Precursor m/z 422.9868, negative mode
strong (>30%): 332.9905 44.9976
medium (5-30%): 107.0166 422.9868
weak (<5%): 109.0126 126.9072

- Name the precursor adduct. [M+HCOO]-
- What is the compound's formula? C12H12FIN2O3
- Write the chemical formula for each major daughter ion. 332.9905 C11H11FIN2O-; 44.9976 CHO2-
- Any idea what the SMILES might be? CC(=O)NCC1CN(c2ccc(I)c(F)c2)C(=O)O1
- Instrument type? Orbitrap ID-X
- Collision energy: 15% (normalized)
